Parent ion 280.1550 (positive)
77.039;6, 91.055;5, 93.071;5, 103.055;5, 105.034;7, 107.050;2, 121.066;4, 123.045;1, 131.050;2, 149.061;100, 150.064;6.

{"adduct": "[M+H]+", "formula": "C15H21NO4", "fragments": "149.061 C9H9O2+; 121.066 C8H9O+; 105.034 C7H5O+; 103.055 C8H7+; 93.071 C7H9+; 91.055 C7H7+; 77.039 C6H5+", "smiles": "COC1CC(CO)N(Cc2cccc3c2OCCO3)C1", "instrument": "Bruker timsTOF Pro 2", "collision_energy": "40 eV", "ccs": "159.0"}
